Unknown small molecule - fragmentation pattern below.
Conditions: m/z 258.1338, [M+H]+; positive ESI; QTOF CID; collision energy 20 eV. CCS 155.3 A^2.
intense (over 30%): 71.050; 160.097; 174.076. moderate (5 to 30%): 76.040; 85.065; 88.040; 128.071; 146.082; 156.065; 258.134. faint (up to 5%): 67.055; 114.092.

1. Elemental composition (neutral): C12H19NO5
2. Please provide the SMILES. O=C(O)CN(C(=O)C1CCCO1)C1CCOCC1
3. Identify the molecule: 2-[N-(oxan-4-yl)-1-(oxolan-2-yl)formamido]acetic acid
